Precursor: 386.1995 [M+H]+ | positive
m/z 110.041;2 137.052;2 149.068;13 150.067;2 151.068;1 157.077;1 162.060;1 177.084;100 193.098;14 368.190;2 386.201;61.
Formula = C20H24FN5O2
Groups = amide; benzene ring; imidazole; pyrazole; aryl fluoride
Smiles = CC1Cc2c(C(=O)NCCc3nc4c(F)cccc4n3C)nn(C)c2C(C)O1
Instrument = Bruker timsTOF Pro 2
Collision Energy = stepped 20/40/60 eV
Ccs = 196.1
